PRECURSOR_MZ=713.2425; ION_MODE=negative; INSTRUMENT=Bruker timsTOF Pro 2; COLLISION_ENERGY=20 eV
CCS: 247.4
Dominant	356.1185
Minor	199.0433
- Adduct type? [2M-H]-
- Proposed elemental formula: C16H23NO6S
- Substructure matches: carboxylic acid; methoxy; sulfonamide; benzene ring; pyrrolidine
- Tentative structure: COCC1(C(=O)O)CCCN1S(=O)(=O)c1ccc(OC)c(C)c1C
